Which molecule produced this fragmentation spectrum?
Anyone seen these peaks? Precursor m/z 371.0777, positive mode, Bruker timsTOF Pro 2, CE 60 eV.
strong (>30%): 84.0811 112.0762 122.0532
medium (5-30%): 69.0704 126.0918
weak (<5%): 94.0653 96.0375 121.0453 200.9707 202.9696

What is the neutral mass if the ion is [M+H]+? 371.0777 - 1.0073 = 370.0704 Da.
Allowing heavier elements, C16H20BrFN2O2 fits at +3.3 ppm (RDBE 7).
MS2 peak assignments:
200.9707 C8H7BrF+, loss of C8H14N2O2
126.0918 C7H12NO+, loss of C9H9BrFNO
122.0532 C8H7F+, loss of C8H14BrN2O2
112.0762 C6H10NO+, loss of C10H11BrFNO
84.0811 C5H10N+, loss of C11H11BrFNO2; tetrahydropyridinium (piperidine type)
69.0704 C5H9+, loss of C11H12BrFN2O2
Pieces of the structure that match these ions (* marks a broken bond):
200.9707 *CCc1ccc(F)c(Br)c1
126.0918 *C1CCCN(C(C)=O)C1
122.0532 *CCc1ccc(F)c(*)c1
84.0811 *C1CCCN(*)C1
This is 1-acetyl-N-[2-(3-bromo-4-fluorophenyl)ethyl]piperidine-3-carboxamide (C16H20BrFN2O2): CC(=O)N1CCCC(C(=O)NCCc2ccc(F)c(Br)c2)C1
